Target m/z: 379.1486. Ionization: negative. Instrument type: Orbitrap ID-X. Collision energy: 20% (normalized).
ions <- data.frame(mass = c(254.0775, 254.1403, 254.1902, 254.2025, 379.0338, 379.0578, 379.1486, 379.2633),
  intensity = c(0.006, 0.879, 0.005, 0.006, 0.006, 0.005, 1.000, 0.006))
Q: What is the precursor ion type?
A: [M-H]-
Q: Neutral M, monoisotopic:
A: 380.1572
Q: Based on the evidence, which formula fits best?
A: C17H19F3N6O
Q: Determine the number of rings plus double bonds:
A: 10
Q: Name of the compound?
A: Upadacitinib
Q: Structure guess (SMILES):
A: n1cc2ncc(C3CN(C(=O)NCC(F)(F)F)CC3CC)n2c2cc[nH]c12
